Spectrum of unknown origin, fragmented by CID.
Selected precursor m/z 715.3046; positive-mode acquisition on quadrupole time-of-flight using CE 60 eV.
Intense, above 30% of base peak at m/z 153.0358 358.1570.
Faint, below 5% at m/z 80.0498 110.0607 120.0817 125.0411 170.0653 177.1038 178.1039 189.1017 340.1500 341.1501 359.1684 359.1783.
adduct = [2M+H]+
formula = C19H20FN3O3
groups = amide; lactam; methoxy; benzene ring; pyridine; aryl fluoride
smiles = COc1cc(C(=O)NCC2CC(=O)N(C)C2c2ccncc2)ccc1F
